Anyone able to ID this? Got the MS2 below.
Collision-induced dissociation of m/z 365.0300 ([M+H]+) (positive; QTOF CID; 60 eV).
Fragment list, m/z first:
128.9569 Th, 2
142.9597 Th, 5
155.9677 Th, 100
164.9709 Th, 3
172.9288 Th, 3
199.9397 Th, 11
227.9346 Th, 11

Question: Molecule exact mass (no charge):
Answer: 364.0219
Question: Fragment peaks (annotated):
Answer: 227.9346 C8H3ClNOS2+, 199.9397 C7H3ClNS2+, 164.9709 C7H3NS2+
Question: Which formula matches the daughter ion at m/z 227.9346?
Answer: C8H3ClNOS2+
Question: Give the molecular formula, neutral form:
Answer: C15H13ClN4OS2
Question: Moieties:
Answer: amide, pyrrolidine, thiophene, pyrazole, thiazole, aryl chloride
Question: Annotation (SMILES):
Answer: n1c(C(=O)N2CCC(n3cccn3)C2)csc1-c1ccc(Cl)s1
Question: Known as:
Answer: 2-(5-chlorothiophen-2-yl)-4-[3-(1H-pyrazol-1-yl)pyrrolidine-1-carbonyl]-1,3-thiazole
